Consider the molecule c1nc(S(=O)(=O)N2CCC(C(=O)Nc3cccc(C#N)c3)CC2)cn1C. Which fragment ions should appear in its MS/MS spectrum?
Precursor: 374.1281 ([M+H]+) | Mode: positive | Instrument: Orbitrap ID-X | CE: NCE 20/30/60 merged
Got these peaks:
42.0337   64 (C2H4N+) / 67.0539   86 (C5H7+) / 82.0648   173 (C5H8N+) / 83.0602   57 (C4H7N2+) / 83.0726   71 (C5H9N+) / 98.0962   39 / 110.0598   79 (C6H8NO+) / 113.0165   119 / 129.0116   58 (C4H5N2OS+) / 131.0273   156 / 162.0331   99 (C4H8N3O2S+) / 163.0170   974 / 174.0332   481 (C5H8N3O2S+) / 228.0802   902 (C9H14N3O2S+) / 256.0751   1000 (C10H14N3O3S+) / 374.1280   595 (C17H20N5O3S+)
